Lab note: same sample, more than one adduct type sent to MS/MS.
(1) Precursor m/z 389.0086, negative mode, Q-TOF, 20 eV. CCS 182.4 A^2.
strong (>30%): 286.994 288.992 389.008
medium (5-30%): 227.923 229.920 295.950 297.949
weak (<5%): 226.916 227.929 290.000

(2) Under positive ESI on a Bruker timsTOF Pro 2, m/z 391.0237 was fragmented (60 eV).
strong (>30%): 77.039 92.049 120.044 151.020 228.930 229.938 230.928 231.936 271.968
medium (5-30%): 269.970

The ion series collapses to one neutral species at 390.0159 from 389.0086 as [M-H]-, 390.0164 from 391.0237 as [M+H]+.
Formula: C16H15BrN4OS
Fragments: from the [M-H]- precursor, 295.950 C10H7BrN3OS-, 227.923 C6H3BrN3S-
Smiles: CCC(Sc1nc2cc(Br)cnc2[nH]1)C(=O)Nc1ccccc1
